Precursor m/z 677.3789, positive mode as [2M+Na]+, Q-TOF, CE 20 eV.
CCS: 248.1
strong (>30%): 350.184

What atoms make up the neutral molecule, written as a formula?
C19H25N3O2
